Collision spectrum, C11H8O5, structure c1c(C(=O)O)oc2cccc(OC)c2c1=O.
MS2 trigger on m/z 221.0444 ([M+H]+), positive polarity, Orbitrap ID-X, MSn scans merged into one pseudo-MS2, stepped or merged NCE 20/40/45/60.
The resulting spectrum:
mz:52.0307 int:2; mz:68.9970 int:4; mz:78.0463 int:14; mz:80.0256 int:2; mz:94.0412 int:2; mz:105.0334 int:5; mz:108.0205 int:18; mz:134.0361 int:14; mz:136.0154 int:3; mz:150.0310 int:2; mz:154.0260 int:2; mz:161.0232 int:4; mz:162.0311 int:11; mz:178.0260 int:41; mz:206.0209 int:100; mz:221.0443 int:87
